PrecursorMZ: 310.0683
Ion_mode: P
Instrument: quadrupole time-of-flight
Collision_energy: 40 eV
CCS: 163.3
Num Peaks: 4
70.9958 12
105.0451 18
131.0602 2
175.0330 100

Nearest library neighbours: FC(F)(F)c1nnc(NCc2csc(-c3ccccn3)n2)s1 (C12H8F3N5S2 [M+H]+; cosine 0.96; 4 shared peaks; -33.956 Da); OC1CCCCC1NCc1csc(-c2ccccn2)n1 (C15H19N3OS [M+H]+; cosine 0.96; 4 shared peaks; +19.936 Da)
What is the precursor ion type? [M+H]+
Q: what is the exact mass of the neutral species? 309.0606
Write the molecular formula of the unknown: C13H15N3O2S2
In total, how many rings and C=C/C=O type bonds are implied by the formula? 8
Structure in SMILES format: O=S1(=O)CCC(NCc2csc(-c3ccccn3)n2)C1
